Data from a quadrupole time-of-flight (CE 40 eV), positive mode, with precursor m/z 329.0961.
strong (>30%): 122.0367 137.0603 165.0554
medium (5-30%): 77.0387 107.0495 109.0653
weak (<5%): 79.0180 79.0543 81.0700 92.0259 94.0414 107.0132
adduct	[M+H]+
formula	C17H16N2O3S
smiles	COc1cc(OC)cc(C(=O)Nc2nc3ccc(C)cc3s2)c1
